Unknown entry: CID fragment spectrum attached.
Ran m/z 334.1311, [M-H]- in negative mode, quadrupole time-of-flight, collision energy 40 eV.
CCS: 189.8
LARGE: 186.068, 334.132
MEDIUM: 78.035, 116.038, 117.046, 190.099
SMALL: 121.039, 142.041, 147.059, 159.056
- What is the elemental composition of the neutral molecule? C18H17N5O2
- Which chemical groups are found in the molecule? amide; benzene ring; pyridine; piperazine; pyrazole
- Compound: 5-[4-(pyridine-4-carbonyl)piperazine-1-carbonyl]-1H-indazole
- SMILES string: c1cc(C(=O)N2CCN(C(=O)c3ccc4[nH]ncc4c3)CC2)ccn1
